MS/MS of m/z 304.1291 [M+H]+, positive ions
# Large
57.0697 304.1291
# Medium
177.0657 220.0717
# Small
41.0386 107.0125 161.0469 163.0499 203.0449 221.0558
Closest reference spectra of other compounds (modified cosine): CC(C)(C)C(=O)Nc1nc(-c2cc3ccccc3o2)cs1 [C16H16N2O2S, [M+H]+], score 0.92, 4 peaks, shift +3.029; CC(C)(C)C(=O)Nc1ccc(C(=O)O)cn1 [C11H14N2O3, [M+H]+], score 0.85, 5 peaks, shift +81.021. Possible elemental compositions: C15H17N3O4 (-0.3 ppm), C12H21ClF3NO2 (+1.8 ppm), C10H20F3N3O2S (-3.3 ppm), C10H17F4N3O3 (+4.0 ppm), C8H14F5N7 (-4.2 ppm); 16 CHNOPSFCl formulas within 5 ppm. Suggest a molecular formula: C15H17N3O4. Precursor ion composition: C15H18N3O4+. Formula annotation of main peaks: 220.0717 C10H10N3O3+; 177.0657 C9H9N2O2+; 57.0697 C4H9+. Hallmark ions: 57.0697 = butyl cation. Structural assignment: CC(C)(C)C(=O)Nc1nnc(-c2ccc3c(c2)OCCO3)o1. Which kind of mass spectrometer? Orbitrap ID-X. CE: NCE 20/30/60 merged.
